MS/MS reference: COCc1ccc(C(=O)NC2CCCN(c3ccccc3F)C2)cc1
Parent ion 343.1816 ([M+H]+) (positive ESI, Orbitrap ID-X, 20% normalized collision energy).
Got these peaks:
S above 30% of base peak: 178.103 [C11H13FN+], 343.181 [C20H24FN2O2+]
M 5-30%: 149.060 [C9H9O2+], 232.133 [C14H18NO2+]
